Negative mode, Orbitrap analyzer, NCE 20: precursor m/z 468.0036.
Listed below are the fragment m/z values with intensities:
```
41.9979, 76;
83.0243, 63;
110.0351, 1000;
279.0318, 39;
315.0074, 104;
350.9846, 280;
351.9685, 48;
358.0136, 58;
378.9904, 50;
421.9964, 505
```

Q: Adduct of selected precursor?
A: [M+HCOO]-
Q: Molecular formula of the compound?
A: C17H12Cl3N5O2
Q: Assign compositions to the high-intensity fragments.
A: 421.9964 C17H11Cl3N5O2-; 351.9685 C17H4Cl2N3O2-; 350.9846 C17H5Cl2N4O-; 41.9979 CNO-
Q: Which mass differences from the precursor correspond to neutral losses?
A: CH2O2 (formic acid from the adduct) to 421.9964
Q: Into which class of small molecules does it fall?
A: Benzophenones
Q: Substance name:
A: Carboxyamidotriazole
Q: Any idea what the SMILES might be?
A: NC(=O)c1nnn(Cc2cc(Cl)c(C(=O)c3ccc(Cl)cc3)c(Cl)c2)c1N
